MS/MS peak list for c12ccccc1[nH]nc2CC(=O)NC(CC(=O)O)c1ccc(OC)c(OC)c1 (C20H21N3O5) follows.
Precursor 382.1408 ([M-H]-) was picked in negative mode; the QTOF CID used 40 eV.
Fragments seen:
101.0391:38[C8H5-] 103.0556:309[C8H7-] 129.0452:60[C8H5N2-] 131.0618:999[C8H7N2-] 133.0662:38[C9H9O-] 148.0527:90 157.0402:164[C9H5N2O-] 174.0667:219[C9H8N3O-] 207.0668:21[C11H11O4-] 224.0930:538[C11H14NO4-]
CCS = 195.4
